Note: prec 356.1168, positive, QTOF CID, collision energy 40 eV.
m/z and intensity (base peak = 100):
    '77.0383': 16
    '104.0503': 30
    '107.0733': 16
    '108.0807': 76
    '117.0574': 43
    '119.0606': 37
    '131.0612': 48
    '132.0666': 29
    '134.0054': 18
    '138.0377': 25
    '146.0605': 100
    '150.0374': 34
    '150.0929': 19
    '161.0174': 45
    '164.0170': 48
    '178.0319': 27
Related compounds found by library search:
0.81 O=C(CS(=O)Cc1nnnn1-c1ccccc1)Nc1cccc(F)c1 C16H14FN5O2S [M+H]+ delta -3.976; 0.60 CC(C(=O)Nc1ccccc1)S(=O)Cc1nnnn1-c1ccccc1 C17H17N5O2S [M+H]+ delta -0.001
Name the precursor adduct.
[M+H]+
Give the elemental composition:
C17H17N5O2S
Which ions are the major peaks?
178.0319 C9H8NOS+, 164.0170 C8H6NOS+, 150.0374 C8H8NS+, 146.0605 C9H8NO+, 138.0377 C7H8NS+, 117.0574 C8H7N+, 108.0807 C7H10N+, 104.0503 C7H6N+
Which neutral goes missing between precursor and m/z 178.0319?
C8H10N4O
Name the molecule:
N-(4-methylphenyl)-2-[(1-phenyl-1H-1,2,3,4-tetrazol-5-yl)methanesulfinyl]acetamide
In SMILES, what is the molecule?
Cc1ccc(NC(=O)CS(=O)Cc2nnnn2-c2ccccc2)cc1
